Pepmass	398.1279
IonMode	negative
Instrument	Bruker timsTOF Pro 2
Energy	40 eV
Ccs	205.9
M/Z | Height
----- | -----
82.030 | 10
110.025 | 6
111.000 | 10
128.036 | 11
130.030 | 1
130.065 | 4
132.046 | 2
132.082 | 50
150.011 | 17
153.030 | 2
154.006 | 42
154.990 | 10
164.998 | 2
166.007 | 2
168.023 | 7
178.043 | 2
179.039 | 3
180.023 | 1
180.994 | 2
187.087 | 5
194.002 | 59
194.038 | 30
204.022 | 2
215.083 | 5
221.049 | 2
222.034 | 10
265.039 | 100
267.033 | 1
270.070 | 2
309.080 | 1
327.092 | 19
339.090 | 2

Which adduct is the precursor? [M-H]-
What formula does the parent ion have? C21H21ClN3O3-
State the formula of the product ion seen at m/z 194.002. C9H5ClNO2-
Seeing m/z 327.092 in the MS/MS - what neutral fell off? C3H5NO
Proposed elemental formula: C21H22ClN3O3
Sum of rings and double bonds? 12
Q: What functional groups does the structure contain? amide, benzene ring, aryl chloride
What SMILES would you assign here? NC(=O)CCC(NC(=O)c1ccc(Cl)cc1)C(=O)Nc1ccc2c(c1)CCC2
